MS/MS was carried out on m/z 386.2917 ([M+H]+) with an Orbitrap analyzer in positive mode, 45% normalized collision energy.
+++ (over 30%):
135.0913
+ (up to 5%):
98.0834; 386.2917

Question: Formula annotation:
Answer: C22H35N5O
Question: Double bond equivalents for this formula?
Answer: 8
Question: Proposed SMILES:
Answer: CN1CCN(CC#CCOC2CCN(Cc3c4c(nn3C)CCC4)CC2)CC1
